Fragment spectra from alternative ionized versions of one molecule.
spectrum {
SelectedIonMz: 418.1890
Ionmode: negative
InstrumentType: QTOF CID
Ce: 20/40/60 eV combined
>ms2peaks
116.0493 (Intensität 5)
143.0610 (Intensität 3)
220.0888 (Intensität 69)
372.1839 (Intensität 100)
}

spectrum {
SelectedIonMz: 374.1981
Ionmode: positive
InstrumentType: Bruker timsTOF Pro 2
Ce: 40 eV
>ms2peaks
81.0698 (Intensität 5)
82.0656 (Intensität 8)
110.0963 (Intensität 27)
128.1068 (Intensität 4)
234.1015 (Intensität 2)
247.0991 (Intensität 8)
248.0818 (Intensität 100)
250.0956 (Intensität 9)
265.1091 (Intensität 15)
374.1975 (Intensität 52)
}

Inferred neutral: 373.1908 from 418.1890 as [M+HCOO]-; 373.1908 from 374.1981 as [M+H]+
Question: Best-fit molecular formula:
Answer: C22H23N5O
Question: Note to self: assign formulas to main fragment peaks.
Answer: from the [M+HCOO]- precursor, 372.1839 C22H22N5O-, 220.0888 C14H10N3-, 143.0610 C9H7N2-
Question: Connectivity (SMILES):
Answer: O=C(NC1CN2CCC1CC2)c1cn(-c2ccccc2)nc1-c1cccnc1
